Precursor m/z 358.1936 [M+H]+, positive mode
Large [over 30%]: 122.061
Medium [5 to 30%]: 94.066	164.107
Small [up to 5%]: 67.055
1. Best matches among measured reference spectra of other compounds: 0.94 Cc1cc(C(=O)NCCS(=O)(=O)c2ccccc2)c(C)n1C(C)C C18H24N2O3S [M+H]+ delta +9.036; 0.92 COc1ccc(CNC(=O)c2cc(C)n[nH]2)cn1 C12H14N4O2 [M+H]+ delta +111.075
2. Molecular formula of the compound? C20H24FN3O2
3. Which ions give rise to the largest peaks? 164.107 C10H14NO+, 122.061 C7H8NO+
4. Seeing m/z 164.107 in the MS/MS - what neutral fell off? C10H11FN2O
5. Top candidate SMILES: Cc1cc(C(=O)NC2CCN(c3ccccc3F)C2=O)c(C)n1C(C)C
6. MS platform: Bruker timsTOF Pro 2
7. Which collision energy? 60 eV
8. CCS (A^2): 192.0
